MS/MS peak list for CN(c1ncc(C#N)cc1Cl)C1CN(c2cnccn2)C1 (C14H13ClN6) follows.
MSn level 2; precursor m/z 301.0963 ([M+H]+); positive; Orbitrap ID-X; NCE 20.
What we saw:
96.0553 18 C4H6N3+
108.0553 3 C5H6N3+
109.0632 4 C5H7N3+
134.0710 76 C7H8N3+
135.0788 20 C7H9N3+
192.0325 6 C9H7ClN3+
206.0481 30 C10H9ClN3+
301.0970 100 C14H14ClN6+
